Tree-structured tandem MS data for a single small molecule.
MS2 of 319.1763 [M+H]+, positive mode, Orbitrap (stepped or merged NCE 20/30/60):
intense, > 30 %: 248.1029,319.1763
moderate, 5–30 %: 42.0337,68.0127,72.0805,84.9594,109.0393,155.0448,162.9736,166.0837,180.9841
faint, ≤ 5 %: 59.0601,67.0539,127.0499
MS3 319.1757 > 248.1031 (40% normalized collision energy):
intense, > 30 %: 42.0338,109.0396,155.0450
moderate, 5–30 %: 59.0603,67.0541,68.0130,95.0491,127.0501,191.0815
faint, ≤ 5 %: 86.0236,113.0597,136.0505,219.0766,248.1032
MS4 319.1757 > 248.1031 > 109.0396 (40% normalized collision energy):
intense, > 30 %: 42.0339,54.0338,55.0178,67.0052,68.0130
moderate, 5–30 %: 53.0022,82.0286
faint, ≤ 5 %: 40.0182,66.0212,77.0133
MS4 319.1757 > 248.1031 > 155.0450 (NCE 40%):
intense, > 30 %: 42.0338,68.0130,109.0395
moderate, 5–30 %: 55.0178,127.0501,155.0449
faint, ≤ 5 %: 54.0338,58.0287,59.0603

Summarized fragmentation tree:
C16H23N4O3+ -(C4H9N)-> C12H14N3O3+ -(C7H9NO2)-> C5H5N2O+
Formula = C16H22N4O3
Smiles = COc1cc(C(=O)N2CCCC(C(=O)N3CCCC3)C2)ncn1
